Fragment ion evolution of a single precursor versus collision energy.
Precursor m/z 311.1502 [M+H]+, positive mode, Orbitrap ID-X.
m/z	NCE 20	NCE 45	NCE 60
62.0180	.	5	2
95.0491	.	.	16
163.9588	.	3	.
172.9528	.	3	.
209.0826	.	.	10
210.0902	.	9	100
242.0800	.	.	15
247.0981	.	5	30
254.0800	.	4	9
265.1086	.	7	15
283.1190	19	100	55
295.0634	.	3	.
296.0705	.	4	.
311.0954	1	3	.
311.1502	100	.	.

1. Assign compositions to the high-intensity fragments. 283.1190 C15H15N4O2+; 265.1086 C15H13N4O+; 247.0981 C15H11N4+
2. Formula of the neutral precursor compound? C17H18N4O2
3. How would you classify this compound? Azoles / Triazoles
4. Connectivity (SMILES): CCCc1c(C(=O)OCC)cnc2nc(-c3ccccc3)nn12
